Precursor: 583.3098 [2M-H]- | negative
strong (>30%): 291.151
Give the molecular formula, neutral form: C16H21FN2O2
Assign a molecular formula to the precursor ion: C32H41F2N4O4-
Instrument: Bruker timsTOF Pro 2
Energy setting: 20 eV
CCS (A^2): 247.4
